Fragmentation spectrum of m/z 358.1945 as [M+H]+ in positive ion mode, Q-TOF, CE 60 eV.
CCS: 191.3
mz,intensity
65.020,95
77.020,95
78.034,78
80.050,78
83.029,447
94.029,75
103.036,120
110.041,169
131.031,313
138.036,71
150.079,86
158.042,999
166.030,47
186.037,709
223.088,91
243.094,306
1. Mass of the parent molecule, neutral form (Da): 357.1864
2. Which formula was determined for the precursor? C17H26F2N3O3+
3. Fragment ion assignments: 243.094 C11H13F2N2O2+, 223.088 C11H12FN2O2+, 186.037 C8H6F2NO2+, 158.042 C7H6F2NO+, 65.020 C2H3F2+
4. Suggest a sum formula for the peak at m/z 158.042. C7H6F2NO+
5. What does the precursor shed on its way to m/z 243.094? C6H13NO
6. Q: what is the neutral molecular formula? C17H25F2N3O3
7. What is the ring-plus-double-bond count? 6
8. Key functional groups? amide, tertiary amine, pyridine, morpholine
9. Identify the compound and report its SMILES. C(=O)(c1ccnc(OCC(F)F)c1)N(C)CCN1CC(C)OC(C)C1
